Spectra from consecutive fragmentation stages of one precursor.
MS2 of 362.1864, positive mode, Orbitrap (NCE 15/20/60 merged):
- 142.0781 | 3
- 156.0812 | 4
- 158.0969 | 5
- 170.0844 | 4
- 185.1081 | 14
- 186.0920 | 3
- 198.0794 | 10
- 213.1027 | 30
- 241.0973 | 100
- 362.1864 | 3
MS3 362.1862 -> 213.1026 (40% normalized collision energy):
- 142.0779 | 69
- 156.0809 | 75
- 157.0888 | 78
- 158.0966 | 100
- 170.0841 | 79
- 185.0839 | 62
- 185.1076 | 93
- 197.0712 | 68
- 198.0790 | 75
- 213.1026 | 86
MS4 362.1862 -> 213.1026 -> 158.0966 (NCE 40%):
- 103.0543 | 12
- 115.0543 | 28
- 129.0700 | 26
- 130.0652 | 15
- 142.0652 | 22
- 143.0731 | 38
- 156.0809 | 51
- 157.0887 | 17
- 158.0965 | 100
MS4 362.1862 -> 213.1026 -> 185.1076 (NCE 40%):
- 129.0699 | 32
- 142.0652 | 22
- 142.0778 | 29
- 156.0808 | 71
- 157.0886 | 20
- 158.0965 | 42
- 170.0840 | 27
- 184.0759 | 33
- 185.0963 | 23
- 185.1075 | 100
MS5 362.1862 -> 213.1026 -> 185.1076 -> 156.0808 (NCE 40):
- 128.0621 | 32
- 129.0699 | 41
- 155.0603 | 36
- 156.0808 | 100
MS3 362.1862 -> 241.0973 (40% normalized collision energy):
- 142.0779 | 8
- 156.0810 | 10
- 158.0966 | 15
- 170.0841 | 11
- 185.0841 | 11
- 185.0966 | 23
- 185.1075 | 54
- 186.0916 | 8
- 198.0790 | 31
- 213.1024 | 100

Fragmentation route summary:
C22H24N3O2+ -(C9H11NO)-> C13H13N2O+ -(C2HNO)-> C11H12N+
C22H24N3O2+ -(C9H11NO)-> C13H13N2O+ -(CO)-> C12H13N2+ -(CH3N)-> C11H10N+
C22H24N3O2+ -(C8H11N)-> C14H13N2O2+
Ionized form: [M+H]+
Formula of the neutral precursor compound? C22H23N3O2
Structure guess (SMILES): CCN(C(=O)Cn1nc(-c2ccc(C)c(C)c2)ccc1=O)c1ccccc1
